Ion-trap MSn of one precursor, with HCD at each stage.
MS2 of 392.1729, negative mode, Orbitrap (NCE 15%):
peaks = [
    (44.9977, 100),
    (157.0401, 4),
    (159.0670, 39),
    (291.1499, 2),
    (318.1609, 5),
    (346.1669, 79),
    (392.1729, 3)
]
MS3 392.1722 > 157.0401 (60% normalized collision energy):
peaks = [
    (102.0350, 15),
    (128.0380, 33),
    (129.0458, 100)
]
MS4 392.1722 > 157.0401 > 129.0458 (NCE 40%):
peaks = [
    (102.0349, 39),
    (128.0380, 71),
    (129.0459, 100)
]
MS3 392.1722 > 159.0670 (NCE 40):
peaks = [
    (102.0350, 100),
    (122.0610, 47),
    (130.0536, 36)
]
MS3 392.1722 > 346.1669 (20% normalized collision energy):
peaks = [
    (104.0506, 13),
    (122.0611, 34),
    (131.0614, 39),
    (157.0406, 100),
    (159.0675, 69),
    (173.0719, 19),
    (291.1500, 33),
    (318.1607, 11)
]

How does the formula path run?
C21H22N5O3- -(C13H15NO3)-> C8H7N4-
C21H22N5O3- -(CH2O2)-> C20H20N5O-
Precursor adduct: [M+HCOO]-
From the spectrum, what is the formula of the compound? C20H21N5O
Structure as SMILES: CC1(c2ccccc2)CC(NC(=O)Cc2ccc(-n3cnnn3)cc2)C1
